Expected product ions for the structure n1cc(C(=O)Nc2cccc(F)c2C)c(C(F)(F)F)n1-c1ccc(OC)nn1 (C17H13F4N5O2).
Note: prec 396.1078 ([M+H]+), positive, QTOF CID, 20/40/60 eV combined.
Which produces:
m/z=109.045, I=16 (C7H6F+)
m/z=265.067, I=26
m/z=271.045, I=10 (C10H6F3N4O2+)
m/z=293.066, I=20
m/z=336.090, I=14 (C17H11FN5O2+)
m/z=356.097, I=38 (C17H12F2N5O2+)
m/z=376.103, I=80 (C17H13F3N5O2+)
m/z=396.109, I=100 (C17H14F4N5O2+)
